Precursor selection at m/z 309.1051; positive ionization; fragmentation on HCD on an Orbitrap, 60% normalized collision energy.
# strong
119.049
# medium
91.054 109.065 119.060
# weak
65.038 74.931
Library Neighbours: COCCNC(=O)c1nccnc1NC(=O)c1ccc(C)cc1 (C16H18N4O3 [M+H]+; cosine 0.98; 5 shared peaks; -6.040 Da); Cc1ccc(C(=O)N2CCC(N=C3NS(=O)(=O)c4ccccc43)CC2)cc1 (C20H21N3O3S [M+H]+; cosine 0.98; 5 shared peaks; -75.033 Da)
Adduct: [M+H]+
Formula: C18H16N2OS
Fragments: 119.049 C8H7O+; 91.054 C7H7+
Smiles: Cc1ccc(C(=O)Nc2ncc(Cc3ccccc3)s2)cc1
